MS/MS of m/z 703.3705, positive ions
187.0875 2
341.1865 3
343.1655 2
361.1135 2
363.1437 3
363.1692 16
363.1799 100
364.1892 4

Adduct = [2M+Na]+
Formula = C19H24N4O2
Precursor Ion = C38H48N8NaO4+
Fragments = 363.1799 C19H24N4NaO2+
Smiles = Cc1nn(C)c(C)c1C(=O)NC1CCN(C(=O)c2ccccc2)CC1
Name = N-(1-benzoylpiperidin-4-yl)-1,3,5-trimethyl-1H-pyrazole-4-carboxamide
Instrument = Bruker timsTOF Pro 2
Collision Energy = 20/40/60 eV combined
Ccs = 262.3
